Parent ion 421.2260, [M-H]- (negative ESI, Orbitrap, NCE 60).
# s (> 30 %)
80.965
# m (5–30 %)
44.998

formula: C20H38O7S
name: Docusate
smiles: CCCCC(CC)COC(=O)CC(C(=O)OCC(CC)CCCC)S(=O)(=O)O
